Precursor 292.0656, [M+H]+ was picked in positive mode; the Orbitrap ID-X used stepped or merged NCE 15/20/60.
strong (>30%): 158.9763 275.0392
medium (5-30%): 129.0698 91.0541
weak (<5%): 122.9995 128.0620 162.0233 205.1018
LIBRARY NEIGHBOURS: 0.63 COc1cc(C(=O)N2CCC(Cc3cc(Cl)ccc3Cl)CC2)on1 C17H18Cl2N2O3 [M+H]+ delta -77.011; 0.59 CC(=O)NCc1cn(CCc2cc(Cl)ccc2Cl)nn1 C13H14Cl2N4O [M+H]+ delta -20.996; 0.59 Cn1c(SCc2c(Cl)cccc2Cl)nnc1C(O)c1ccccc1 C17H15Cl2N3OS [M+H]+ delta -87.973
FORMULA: C16H15Cl2N
NEUTRAL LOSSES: H3N (ammonia) to 275.0392
DIAGNOSTIC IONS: 91.0541 = benzyl/tropylium
CLASS: Benzenoids > Tetralins
SMILES: NC1CCC(c2ccc(Cl)c(Cl)c2)c2ccccc21
NAME: Dasotraline
